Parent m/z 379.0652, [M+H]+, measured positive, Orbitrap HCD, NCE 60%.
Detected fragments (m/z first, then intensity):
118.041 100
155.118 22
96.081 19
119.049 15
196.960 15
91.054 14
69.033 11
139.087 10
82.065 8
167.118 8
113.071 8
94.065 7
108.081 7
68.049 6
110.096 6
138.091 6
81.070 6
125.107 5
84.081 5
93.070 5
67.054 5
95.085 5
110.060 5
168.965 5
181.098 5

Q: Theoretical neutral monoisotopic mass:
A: 378.0579
Q: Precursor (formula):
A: C17H20BrN2O3+
Q: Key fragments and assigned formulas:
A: 155.118 C8H15N2O+; 118.041 C8H6O+; 96.081 C6H10N+
Q: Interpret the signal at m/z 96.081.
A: C6H10N+
Q: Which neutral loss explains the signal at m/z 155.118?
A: C9H5BrO2
Q: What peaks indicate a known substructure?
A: 91.054 = benzyl/tropylium
Q: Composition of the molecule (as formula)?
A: C17H19BrN2O3
Q: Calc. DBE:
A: 9
Q: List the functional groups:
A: amide; lactam; benzene ring; piperidine; aryl bromide
Q: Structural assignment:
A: O=C1CC2(CCN(C(=O)C3COc4ccc(Br)cc43)CC2)CN1
